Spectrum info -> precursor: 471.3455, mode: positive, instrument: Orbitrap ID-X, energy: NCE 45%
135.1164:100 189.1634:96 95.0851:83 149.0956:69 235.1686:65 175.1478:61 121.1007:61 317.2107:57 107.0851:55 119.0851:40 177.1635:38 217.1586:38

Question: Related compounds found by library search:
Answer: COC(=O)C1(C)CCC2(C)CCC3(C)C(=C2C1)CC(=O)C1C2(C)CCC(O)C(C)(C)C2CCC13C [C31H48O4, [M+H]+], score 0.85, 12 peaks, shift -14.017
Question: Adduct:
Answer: [M+H]+
Question: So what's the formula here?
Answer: C30H46O4
Question: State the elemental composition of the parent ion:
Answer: C30H47O4+
Question: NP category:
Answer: Terpenoids; Triterpenoids
Question: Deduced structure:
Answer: CC1(C(=O)O)CCC2(C)CCC3(C)C(=CC(=O)C4C5(C)CCC(O)C(C)(C)C5CCC43C)C2C1
Question: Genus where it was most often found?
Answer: Glycyrrhiza
